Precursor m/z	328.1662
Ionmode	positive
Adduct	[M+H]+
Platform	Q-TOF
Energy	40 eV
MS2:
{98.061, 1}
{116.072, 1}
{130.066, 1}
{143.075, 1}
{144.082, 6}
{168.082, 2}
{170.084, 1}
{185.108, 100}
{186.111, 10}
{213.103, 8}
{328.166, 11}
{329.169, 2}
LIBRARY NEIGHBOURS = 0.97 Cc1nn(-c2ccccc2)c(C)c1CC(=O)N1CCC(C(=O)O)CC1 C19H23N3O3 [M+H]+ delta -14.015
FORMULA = C18H21N3O3
FRAGMENTS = 213.103 C13H13N2O+; 185.108 C12H13N2+
SMILES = Cc1nn(-c2ccccc2)c(C)c1CC(=O)N1CCC(C(=O)O)C1
